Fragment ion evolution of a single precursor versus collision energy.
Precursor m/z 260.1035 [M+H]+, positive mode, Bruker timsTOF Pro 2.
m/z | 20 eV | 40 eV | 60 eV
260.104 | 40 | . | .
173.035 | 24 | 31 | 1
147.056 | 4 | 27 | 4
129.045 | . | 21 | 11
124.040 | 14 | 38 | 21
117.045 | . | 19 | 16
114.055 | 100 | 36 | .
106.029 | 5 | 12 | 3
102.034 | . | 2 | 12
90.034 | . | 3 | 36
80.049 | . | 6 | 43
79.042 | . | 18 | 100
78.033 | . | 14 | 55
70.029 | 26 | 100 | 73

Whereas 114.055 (C5H8NO2+) is the most intense fragment under gentle conditions, 79.042 (C5H5N+) prevails under harsh ones.
Question: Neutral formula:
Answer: C13H13N3O3
Question: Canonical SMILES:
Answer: O=C(c1cc(-c2cccnc2)on1)N1CCOCC1
